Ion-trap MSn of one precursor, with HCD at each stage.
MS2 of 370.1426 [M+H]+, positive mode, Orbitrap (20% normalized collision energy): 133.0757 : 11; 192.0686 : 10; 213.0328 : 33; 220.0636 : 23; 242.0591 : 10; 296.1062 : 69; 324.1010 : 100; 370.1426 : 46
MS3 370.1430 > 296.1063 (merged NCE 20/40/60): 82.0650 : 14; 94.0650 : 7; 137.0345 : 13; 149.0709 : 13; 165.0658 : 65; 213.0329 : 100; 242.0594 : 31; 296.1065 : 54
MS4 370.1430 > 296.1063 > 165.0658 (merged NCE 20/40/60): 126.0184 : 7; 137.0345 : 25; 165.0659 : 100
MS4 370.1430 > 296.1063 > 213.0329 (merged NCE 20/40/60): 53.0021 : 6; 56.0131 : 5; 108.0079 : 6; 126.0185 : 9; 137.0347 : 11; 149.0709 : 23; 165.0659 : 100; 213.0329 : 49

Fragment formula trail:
C16H24N3O5S+ -(C3H6O2)-> C13H18N3O3S+ -(C5H9N)-> C8H9N2O3S+
Formula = C16H23N3O5S
Smiles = C(=O)(OCC)C1CCN(S(=O)(=O)c2cc3n(c2)CCCNC3=O)CC1
Name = ETHYL 1-({1-OXO-1H,2H,3H,4H,5H-PYRROLO[1,2-A][1,4]DIAZEPIN-8-YL}SULFONYL)PIPERIDINE-4-CARBOXYLATE
